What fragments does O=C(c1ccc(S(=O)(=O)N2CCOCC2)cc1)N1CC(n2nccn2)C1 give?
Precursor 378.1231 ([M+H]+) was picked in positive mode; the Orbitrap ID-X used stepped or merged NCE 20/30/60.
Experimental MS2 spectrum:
major:
254.0481 [C11H12NO4S+], 190.0862, 378.1227 [C16H20N5O4S+]
moderate:
105.0331 [C7H5O+], 134.0267 [C4H8NO2S+]
minor:
91.0539, 97.0101 [C5H5S+], 95.0487
